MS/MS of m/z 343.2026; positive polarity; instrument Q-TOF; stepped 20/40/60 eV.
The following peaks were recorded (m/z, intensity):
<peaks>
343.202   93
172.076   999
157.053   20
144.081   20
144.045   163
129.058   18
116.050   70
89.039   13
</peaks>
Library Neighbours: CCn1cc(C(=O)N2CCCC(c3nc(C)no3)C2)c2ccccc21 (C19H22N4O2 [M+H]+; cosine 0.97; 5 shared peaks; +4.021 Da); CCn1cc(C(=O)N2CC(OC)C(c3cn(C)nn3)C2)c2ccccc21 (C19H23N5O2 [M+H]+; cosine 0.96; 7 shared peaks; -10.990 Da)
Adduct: [M+H]+
Formula: C20H26N2O3
Fragments: 172.076 C11H10NO+, 144.045 C9H6NO+, 116.050 C8H6N+
Smiles: CCn1cc(C(=O)N2CCCC2C2COCCC2O)c2ccccc21
